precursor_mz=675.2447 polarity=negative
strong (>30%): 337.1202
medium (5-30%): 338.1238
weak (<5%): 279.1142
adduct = [2M-H]-
neutral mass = 338.1267
formula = C19H18N2O4
name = 2-{[4-(2,5-dimethyl-1H-pyrrole-3-amido)naphthalen-1-yl]oxy}acetic acid
smiles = Cc1cc(C(=O)Nc2ccc(OCC(=O)O)c3ccccc23)c(C)[nH]1
instrument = Bruker timsTOF Pro 2
collision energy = 20 eV
ccs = 241.5
